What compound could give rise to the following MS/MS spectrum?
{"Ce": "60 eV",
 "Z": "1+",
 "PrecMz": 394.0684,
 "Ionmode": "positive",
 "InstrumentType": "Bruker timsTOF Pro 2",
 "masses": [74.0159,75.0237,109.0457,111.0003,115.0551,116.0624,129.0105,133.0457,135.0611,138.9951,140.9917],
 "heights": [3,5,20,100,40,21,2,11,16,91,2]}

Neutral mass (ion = [M+H]+): 394.0684 - 1.0073 = 393.0611 Da.
Formula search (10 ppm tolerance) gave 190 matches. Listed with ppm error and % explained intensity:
C19H15Cl2F2N3 0.0 ppm, 100%
C12H8F5N7O3 +0.6 ppm, 100%
C19H17ClFNO3S +2.4 ppm, 100%
C19H17ClFNO3S or C19H15Cl2F2N3? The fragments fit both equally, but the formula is C19H17ClFNO3S (+2.4 ppm, RDBE 11).
Proposed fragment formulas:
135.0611 C9H8F+, loss of C10H10ClNO3S
133.0457 C9H6F+, loss of C10H12ClNO3S
116.0624 C9H8+, loss of C10H10ClFNO3S
109.0457 C7H6F+, loss of C12H12ClNO3S; fluorobenzyl
Interpreted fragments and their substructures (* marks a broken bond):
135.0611 *C1CC1c1ccc(F)cc1
133.0457 *C1CC1c1ccc(F)cc1
116.0624 *c1ccc(C2CC2*)cc1
109.0457 *C(*)c1ccc(F)cc1
The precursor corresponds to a C19H17ClFNO3S species with structure O=C(NC1CC1c1ccc(F)cc1)C1(S(=O)(=O)c2ccc(Cl)cc2)CC1.
